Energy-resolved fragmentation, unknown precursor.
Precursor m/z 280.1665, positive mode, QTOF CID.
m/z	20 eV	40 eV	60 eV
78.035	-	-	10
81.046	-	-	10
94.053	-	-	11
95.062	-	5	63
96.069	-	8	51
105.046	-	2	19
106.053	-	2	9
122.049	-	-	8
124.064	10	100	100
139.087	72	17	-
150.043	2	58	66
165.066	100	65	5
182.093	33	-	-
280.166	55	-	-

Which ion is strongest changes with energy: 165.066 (C8H9N2O2+) at the low end, 124.064 (C6H8N2O+) at the high end.
Give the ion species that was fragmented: [M+H]+. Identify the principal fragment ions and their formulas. 182.093 C8H12N3O2+, 165.066 C8H9N2O2+, 150.043 C7H6N2O2+, 139.087 C7H11N2O+, 124.064 C6H8N2O+, 105.046 C6H5N2+, 96.069 C5H8N2+, 95.062 C5H7N2+. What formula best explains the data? C14H21N3O3. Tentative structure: COc1ncc(C)cc1NC(=O)NC1(C)CCOCC1.
